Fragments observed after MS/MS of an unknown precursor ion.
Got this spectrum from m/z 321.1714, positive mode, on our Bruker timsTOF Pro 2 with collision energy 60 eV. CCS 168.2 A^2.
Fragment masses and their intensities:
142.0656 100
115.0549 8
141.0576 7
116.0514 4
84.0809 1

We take [M+H]+, so the intact neutral weighs 321.1714 - 1.0073 = 320.1641 Da.
Accurate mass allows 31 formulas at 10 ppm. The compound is C19H20N4O (+1.3 ppm, 12 rings plus double bonds).
Main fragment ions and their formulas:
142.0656 C10H8N+, loss of C9H13N3O
141.0576 C10H7N+, loss of C9H14N3O
116.0514 C8H6N+, loss of C11H15N3O
Likely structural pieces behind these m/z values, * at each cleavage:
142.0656 *Cc1cccc2cccnc12
141.0576 *Cc1cccc2cccnc12
Spectrum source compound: O=C(Cc1cccc2cccnc12)N1CCCC1Cn1cccn1, C19H20N4O.
